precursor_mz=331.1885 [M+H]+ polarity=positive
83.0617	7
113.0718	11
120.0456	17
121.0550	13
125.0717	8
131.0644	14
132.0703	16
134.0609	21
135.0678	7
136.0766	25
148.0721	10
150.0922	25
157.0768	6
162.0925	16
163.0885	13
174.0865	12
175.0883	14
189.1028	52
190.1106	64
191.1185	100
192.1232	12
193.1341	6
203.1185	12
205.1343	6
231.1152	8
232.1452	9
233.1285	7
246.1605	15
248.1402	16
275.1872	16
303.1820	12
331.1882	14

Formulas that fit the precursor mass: C10H28Cl2N8 (-0.5 ppm), C16H22N6O2 (+2.4 ppm), C12H27FN2O7 (+3.0 ppm), C13H26ClF3N4 (+4.3 ppm); 38 CHNOPSFCl formulas within 10 ppm. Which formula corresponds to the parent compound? C16H22N6O2. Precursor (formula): C16H23N6O2+. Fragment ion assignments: 191.1185 C11H15N2O+, 190.1106 C9H12N5+, 189.1028 C11H13N2O+, 150.0922 C9H12NO+, 136.0766 C8H10NO+. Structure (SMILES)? CCc1nnnn1CC(=O)N1CCN(c2ccccc2OC)CC1. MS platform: Bruker timsTOF Pro 2. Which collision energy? stepped 20/40/60 eV. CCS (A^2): 176.0.
